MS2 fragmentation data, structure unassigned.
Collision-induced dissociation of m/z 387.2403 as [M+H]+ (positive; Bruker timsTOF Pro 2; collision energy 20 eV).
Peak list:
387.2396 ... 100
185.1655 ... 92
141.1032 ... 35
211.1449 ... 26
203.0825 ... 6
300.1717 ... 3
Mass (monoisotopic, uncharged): 386.2318
Formula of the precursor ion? C21H31N4O3+
Exercise: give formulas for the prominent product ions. 211.1449 C11H19N2O2+; 203.0825 C11H11N2O2+; 185.1655 C10H21N2O+; 141.1032 C7H13N2O+
What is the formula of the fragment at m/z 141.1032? C7H13N2O+
Which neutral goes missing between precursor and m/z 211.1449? C10H12N2O
Predicted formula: C21H30N4O3
Equivalents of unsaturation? 9
Which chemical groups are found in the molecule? amide; lactam; urea; benzene ring; piperidine
Identify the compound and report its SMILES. CC(C)C(=O)NCC1CCCN(C(=O)NC2CCN(c3ccccc3)C2=O)C1
